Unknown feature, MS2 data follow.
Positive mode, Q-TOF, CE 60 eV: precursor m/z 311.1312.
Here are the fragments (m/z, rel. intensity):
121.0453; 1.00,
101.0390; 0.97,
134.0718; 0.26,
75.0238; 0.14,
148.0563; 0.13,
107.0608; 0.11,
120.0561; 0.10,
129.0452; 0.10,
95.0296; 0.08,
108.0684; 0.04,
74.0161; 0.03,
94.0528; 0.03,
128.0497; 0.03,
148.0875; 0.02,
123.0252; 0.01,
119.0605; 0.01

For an [M+H]+ ion, the uncharged species has mass 311.1312 - 1.0073 = 310.1239 Da.
38 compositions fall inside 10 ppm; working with C17H15FN4O (+3.0 ppm; RDBE 12).
Fragments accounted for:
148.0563 C9H7FN+, loss of C8H9N3O
134.0718 C7H8N3+, loss of C10H8FNO
129.0452 C8H5N2+, loss of C9H11FN2O
120.0561 C6H6N3+, loss of C11H10FNO
108.0684 C6H8N2+, loss of C11H8FN2O
107.0608 C6H7N2+, loss of C11H9FN2O
95.0296 C6H4F+, loss of C11H12N4O
Observed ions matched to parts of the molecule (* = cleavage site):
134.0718 *N1CCc2cncnc2C1
95.0296 *c1cccc(F)c1
Solution: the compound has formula C17H15FN4O and SMILES Fc1cccc(-c2nc(CN3CCc4cncnc4C3)co2)c1.
